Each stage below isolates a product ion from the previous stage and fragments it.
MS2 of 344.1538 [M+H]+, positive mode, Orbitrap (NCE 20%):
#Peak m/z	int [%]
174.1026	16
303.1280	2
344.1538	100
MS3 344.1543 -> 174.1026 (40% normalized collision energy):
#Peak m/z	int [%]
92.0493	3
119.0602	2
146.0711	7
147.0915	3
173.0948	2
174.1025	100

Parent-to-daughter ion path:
C17H22N5OS+ -(C7H10N2OS)-> C10H12N3+
1. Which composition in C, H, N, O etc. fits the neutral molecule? C17H21N5OS
2. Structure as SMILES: Cc1nc(C)c(C(=O)N(C)C2CN(c3cc4c(nn3)CCC4)C2)s1
3. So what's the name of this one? N-(1-{5H,6H,7H-cyclopenta[c]pyridazin-3-yl}azetidin-3-yl)-N,2,4-trimethyl-1,3-thiazole-5-carboxamide
